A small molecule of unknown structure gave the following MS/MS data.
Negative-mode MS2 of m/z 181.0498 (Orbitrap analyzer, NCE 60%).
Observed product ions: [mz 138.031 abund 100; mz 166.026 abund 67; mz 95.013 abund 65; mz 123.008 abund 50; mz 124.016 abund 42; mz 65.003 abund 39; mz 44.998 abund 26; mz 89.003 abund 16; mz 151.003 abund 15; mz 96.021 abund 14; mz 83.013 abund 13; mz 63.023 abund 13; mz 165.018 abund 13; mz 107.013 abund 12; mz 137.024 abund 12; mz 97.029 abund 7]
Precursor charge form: [M-H]-
Neutral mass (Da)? 182.0579
Give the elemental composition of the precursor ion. C9H9O4-
Main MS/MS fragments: 166.026 C8H6O4-, 138.031 C7H6O3-, 124.016 C6H4O3-, 123.008 C6H3O3-, 95.013 C5H3O2-
Give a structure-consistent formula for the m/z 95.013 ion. C5H3O2-
So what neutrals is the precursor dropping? CH3 (a methyl radical) to 166.026
Which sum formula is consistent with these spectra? C9H10O4
Count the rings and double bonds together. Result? 5
Compound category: Organic oxygen compounds / Organooxygen compounds
Which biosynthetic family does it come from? Polyketides; Phloroglucinols
Identify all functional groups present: ketone, phenol, methoxy, benzene ring
Name: 1-(2,4-Dihydroxy-6-methoxyphenyl)ethan-1-one
What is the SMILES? COc1cc(O)cc(O)c1C(C)=O
Which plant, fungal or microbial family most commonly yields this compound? Asteraceae
